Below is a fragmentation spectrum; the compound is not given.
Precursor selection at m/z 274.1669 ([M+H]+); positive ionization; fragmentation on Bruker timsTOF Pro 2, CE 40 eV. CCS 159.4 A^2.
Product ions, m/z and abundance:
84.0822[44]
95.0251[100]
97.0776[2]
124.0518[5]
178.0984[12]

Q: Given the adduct [M+H]+, what is the neutral mass? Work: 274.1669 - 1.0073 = 273.1596 Da.
Only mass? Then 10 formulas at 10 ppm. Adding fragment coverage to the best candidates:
C11H20FN5O2 -1.8 ppm, 100%
C14H19N5O +2.4 ppm, 100%
C12H24N3O2P -3.6 ppm, 100%
Parsimony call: C14H19N5O (+2.4 ppm, RDBE 8) beats C11H20FN5O2, which covers the fragments equally but needs more heteroatom kinds.
Product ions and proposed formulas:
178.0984 C9H12N3O+, loss of C5H8N2
124.0518 C5H6N3O+, loss of C9H14N2
95.0251 C4H3N2O+, loss of C10H17N3
84.0822 C5H10N+, loss of C9H10N4O; tetrahydropyridinium (piperidine type)
The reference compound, Cc1cc(C)n(C2CCCN(C(=O)c3cc[nH]n3)C2)n1, has the formula C14H19N5O.
